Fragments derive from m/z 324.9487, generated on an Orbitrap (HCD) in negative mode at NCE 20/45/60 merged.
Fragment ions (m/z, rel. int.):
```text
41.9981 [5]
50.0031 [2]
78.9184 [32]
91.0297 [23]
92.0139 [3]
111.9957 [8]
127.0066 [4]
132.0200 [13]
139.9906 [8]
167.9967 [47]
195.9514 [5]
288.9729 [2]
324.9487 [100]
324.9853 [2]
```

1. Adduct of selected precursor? [M-H]-
2. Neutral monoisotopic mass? 325.9570
3. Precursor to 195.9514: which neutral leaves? C5H4ClNO
4. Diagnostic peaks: 78.9184 = bromide, 41.9981 = cyanate
5. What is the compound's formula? C11H8BrClN4O
6. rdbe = 9
7. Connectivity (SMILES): O=C(NNc1cccc(Cl)n1)c1cncc(Br)c1
